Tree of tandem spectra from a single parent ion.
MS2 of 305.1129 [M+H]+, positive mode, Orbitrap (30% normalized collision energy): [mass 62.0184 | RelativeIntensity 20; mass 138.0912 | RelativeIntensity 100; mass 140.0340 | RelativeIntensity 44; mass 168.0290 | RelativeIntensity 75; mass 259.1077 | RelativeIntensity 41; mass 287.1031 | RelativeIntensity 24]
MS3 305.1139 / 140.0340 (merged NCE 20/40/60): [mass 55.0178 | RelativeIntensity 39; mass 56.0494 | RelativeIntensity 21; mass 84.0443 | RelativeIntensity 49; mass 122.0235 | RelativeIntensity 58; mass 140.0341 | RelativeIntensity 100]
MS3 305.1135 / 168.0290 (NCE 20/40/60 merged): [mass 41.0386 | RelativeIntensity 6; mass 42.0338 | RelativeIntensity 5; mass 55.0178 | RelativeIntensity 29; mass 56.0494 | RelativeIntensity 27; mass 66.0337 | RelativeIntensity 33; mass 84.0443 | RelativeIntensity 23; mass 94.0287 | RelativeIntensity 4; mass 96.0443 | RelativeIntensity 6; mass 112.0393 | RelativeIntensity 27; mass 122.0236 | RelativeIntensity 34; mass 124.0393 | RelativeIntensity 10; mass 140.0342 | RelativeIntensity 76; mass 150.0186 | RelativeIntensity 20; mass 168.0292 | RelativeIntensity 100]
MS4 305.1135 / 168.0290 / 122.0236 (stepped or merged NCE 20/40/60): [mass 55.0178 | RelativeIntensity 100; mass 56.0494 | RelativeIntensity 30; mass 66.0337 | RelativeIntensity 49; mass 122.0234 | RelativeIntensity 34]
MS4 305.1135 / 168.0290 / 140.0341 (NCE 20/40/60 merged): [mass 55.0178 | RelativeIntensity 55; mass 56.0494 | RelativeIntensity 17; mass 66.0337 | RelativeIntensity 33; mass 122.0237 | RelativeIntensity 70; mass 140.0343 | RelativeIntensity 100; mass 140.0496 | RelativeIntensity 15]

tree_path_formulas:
C15H17N2O5+, minus C9H11NO2 gives C6H6NO3+
C15H17N2O5+, minus C8H11NO gives C7H6NO4+, minus CH2O2 gives C6H4NO2+
C15H17N2O5+, minus C8H11NO gives C7H6NO4+, minus CO gives C6H6NO3+
Proposed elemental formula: C15H16N2O5. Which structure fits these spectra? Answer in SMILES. CCOc1ccc(NC(=O)CCc2ocnc2C(=O)O)cc1.
